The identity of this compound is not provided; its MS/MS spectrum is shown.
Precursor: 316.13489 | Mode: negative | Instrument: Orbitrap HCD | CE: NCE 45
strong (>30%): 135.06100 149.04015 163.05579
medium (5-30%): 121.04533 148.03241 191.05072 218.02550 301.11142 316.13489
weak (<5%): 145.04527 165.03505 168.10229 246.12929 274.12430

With [M-H]- as the ion type, we get M = 316.13489 + 1.0073 = 317.1422.
The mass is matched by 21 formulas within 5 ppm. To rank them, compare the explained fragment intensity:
C18H20FNO3 -1.8 ppm, 100%
C12H21FN5O2P +1.5 ppm, 96%
C11H17F2N7O2 +3.1 ppm, 96%
C13H21ClFN5O +0.9 ppm, 92%
C11H20FN7OS -3.9 ppm, 89%
The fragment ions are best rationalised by C18H20FNO3 (delta -1.8 ppm, RDBE 9).
Fragment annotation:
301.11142 C17H16FNO3-, loss of a methyl radical (CH3)
218.02550 C11H5FNO3-, loss of C7H14
168.10229 C9H14NO2-, loss of C9H5FO
135.06100 C9H8F-, loss of C9H11NO3
121.04533 C8H6F-, loss of C10H13NO3
These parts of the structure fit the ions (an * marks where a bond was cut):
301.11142 *C(=O)C1=C(O)C(=O)N(C2CCCCC2)C1c1ccc(F)cc1
218.02550 *C(=O)C1=C(O)C(=O)N(*)C1c1ccc(F)cc1
Thus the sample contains 4-acetyl-1-cyclohexyl-5-(4-fluorophenyl)-3-hydroxy-1,5-dihydro-2H-pyrrol-2-one (C18H20FNO3), drawn as CC(=O)C1=C(O)C(=O)N(C2CCCCC2)C1c1ccc(F)cc1.
